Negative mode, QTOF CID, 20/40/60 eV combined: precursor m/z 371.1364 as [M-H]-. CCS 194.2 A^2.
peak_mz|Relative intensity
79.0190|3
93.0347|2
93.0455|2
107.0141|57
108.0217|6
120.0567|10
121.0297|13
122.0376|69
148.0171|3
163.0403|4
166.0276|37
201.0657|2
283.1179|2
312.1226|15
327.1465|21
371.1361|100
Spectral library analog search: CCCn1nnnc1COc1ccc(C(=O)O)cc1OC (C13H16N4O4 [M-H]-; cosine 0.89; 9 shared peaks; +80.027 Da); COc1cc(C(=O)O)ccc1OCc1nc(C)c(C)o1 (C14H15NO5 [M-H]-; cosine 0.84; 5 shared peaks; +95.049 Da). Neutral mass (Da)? 372.1434. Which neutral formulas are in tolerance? C18H20N4O5 (+0.8 ppm), C19H24N4S2 (-1.5 ppm), C13H20F4N4O4 (+4.3 ppm), C20H22FN2O2P (+9.1 ppm); 101 CHNOPSFCl formulas within 10 ppm. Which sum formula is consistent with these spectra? C18H20N4O5. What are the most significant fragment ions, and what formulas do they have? 327.1465 C17H19N4O3-; 163.0403 C9H7O3-; 121.0297 C7H5O2-; 120.0567 C6H6N3-; 107.0141 C6H3O2-; 79.0190 C5H3O-. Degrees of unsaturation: 11. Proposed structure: COc1cc(C(=O)O)ccc1OCC(=O)N1CCN(c2ncccn2)CC1.
